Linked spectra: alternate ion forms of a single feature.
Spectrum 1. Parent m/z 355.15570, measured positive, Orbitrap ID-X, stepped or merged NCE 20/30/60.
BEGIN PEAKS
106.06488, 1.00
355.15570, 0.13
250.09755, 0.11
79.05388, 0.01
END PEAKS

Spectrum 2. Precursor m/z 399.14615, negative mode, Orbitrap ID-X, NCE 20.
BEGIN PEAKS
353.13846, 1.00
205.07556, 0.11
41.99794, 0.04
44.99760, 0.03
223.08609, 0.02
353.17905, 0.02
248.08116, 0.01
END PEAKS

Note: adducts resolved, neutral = 354.1484 from 355.15570 as [M+H]+; 354.1479 from 399.14615 as [M+HCOO]-.
Which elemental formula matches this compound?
C22H18N4O
Major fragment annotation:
from the [M+HCOO]- precursor, 41.99794 CNO-
Structure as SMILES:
O=C(NCCc1ccncc1)c1cc(-c2ccccn2)nc2ccccc12
